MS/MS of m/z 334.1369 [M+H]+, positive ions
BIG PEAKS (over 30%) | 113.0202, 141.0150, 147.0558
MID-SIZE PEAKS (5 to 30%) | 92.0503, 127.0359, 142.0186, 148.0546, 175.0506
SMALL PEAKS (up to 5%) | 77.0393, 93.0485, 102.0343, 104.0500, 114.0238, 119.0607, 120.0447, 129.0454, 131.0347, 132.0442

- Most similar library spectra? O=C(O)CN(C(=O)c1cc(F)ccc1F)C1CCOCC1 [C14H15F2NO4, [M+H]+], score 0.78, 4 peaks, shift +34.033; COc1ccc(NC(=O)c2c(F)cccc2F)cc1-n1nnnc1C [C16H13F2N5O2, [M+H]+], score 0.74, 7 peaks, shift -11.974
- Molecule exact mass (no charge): 333.1289
- Possible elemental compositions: C17H17F2N3O2 (+2.2 ppm), C13H23ClF3NO3 (-6.7 ppm), C14H21F2N3O2S (-7.9 ppm); 54 CHNOPSFCl formulas within 10 ppm
- Formula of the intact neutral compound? C17H17F2N3O2
- What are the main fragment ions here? 147.0558 C8H7N2O+; 141.0150 C7H3F2O+; 113.0202 C6H3F2+
- Write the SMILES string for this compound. CN(C)Cc1ccc(C(N)=O)cc1NC(=O)c1cc(F)ccc1F
- Substance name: 3-(2,5-difluorobenzamido)-4-[(dimethylamino)methyl]benzamide
- Which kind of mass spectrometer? Bruker timsTOF Pro 2
- Which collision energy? 60 eV
- CCS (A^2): 179.8
